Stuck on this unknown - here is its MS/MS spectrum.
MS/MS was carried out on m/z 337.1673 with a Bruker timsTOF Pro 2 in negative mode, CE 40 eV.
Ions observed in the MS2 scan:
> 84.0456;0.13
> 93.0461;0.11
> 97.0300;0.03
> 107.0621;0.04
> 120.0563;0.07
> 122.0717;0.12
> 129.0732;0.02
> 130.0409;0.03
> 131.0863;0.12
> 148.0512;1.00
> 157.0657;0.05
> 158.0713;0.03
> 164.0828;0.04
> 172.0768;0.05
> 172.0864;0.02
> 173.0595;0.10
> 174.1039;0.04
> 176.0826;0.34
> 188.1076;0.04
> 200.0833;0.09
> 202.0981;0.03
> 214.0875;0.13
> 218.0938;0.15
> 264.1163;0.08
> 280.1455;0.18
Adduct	[M-H]-
Formula	C19H22N4O2
Smiles	Cc1nccc(CNC(=O)C2CCC(=O)N(C)C2c2ccccc2)n1
